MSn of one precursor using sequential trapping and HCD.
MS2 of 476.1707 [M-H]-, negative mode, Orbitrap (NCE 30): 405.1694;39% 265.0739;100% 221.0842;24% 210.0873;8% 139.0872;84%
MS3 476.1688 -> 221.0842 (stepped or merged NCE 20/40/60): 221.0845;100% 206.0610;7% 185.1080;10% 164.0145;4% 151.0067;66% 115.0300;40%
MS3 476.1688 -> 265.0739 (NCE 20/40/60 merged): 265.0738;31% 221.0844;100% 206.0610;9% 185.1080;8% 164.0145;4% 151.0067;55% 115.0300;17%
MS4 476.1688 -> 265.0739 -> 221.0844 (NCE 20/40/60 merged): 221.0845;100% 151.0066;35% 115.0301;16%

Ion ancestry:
C22H27ClN5O5- -(C10H13N3O5)-> C12H14ClN2-
What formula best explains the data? C22H28ClN5O5
Resolved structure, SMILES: CC(C)(C)C(NC(=O)c1ccc(N)c(Cl)c1)C(=O)N1CCCC1C(=O)NC(C#N)CC(=O)O
